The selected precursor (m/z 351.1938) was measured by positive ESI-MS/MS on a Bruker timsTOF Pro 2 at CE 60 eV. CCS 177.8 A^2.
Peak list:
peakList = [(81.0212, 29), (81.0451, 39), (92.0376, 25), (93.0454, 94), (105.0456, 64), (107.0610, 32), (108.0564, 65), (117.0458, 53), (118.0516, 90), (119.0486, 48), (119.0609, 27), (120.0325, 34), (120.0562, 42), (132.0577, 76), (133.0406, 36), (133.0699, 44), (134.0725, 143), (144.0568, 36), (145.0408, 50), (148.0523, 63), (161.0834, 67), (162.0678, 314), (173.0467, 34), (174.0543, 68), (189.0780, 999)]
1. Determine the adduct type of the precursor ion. [M+H]+
2. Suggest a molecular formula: C19H22N6O
3. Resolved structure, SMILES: Cc1nn(C)c(-n2cccn2)c1C(=O)N1CCC(Nc2ccccc2)C1
